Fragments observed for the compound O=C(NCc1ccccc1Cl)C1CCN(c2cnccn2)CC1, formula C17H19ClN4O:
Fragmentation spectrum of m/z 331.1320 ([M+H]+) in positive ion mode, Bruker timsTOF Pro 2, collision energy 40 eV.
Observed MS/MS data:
331.1318 (6, C17H20ClN4O+), 234.0684 (6, C13H13ClNO+), 190.0976 (35, C10H12N3O+), 172.0871 (9, C10H10N3+), 162.1028 (100, C9H12N3+), 145.0765 (10, C9H9N2+), 134.0716 (28, C7H8N3+), 125.0155 (66, C7H6Cl+), 108.0559 (96, C5H6N3+), 82.0656 (28, C5H8N+), 82.0526 (8), 81.0450 (19, C4H5N2+)
CCS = 171.6
